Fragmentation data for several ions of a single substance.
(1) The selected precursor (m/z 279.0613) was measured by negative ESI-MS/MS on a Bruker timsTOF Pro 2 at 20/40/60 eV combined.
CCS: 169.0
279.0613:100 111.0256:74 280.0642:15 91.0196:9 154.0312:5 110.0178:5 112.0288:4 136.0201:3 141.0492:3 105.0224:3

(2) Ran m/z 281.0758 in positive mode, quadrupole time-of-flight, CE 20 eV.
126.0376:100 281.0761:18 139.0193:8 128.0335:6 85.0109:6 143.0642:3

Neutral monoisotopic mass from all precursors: 280.0686 from 279.0613 as [M-H]-, 280.0685 from 281.0758 as [M+H]+.
Q: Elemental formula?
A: C13H13FN2O2S
Q: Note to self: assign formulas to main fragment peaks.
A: from the [M-H]- precursor, 154.0312 C7H5FNO2-, 141.0492 C6H9N2S-, 136.0201 C7H3FNO-, 111.0256 C6H4FO-, 110.0178 C6H3FO-
Q: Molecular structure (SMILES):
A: Cc1nc(CNC(=O)c2ccc(O)cc2F)c(C)s1
